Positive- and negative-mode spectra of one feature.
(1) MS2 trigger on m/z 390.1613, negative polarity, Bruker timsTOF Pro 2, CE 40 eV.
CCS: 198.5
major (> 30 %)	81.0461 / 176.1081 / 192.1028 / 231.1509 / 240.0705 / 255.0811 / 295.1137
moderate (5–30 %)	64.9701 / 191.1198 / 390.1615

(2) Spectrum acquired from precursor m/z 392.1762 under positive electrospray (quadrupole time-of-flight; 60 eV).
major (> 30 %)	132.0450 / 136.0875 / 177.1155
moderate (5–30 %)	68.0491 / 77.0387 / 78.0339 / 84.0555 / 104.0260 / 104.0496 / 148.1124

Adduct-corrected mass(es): 391.1686 from 390.1613 as [M-H]-; 391.1689 from 392.1762 as [M+H]+.
Formula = C18H25N5O3S
Fragments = from the [M-H]- precursor, 255.0811 C11H15N2O3S-; 240.0705 C11H14NO3S-; 176.1081 C11H14NO-; 81.0461 C4H5N2-; 64.9701 HO2S-
Smiles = CCN(CC)C(=O)c1ccc(S(=O)(=O)NCc2nnc(C)n2C2CC2)cc1
